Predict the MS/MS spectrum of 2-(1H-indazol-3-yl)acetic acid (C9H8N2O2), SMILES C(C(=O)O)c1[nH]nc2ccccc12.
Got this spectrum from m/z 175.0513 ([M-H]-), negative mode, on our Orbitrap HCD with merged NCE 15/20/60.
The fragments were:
44.9978 3 CHO2-
102.0345 2 C7H4N-
117.0453 6 C7H5N2-
130.0532 3 C8H6N2-
131.0608 100 C8H7N2-
145.0400 6
